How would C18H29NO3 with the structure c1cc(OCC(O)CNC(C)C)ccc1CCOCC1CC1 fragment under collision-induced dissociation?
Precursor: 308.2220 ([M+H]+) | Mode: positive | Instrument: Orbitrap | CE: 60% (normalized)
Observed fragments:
<peaks>
    55.054 = 839
    56.049 = 1000
    58.065 = 144
    72.080 = 504
    74.060 = 546
    91.054 = 188
    98.096 = 191
    105.070 = 188
    116.107 = 194
    121.064 = 291
    131.085 = 87
    133.065 = 184
</peaks>
